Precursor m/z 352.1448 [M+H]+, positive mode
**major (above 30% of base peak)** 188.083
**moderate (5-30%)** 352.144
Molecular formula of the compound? C15H21N5O3S. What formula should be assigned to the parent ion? C15H22N5O3S+. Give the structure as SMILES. S(C)(=O)(=O)NC1CCN(C(=O)NCCc2cn3ccccc3n2)C1. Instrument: Bruker timsTOF Pro 2. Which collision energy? 20 eV. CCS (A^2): 174.6.
